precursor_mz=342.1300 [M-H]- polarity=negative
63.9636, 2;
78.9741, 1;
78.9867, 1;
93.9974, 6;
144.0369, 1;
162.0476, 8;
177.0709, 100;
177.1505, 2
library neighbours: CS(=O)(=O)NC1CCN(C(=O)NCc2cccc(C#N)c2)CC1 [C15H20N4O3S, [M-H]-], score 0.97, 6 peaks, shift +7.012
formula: C15H22FN3O3S
smiles: Cc1cc(CNC(=O)N2CCC(NS(C)(=O)=O)CC2)ccc1F
name: N-[(4-fluoro-3-methylphenyl)methyl]-4-methanesulfonamidopiperidine-1-carboxamide
instrument: Bruker timsTOF Pro 2
collision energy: 20/40/60 eV combined
ccs: 185.6
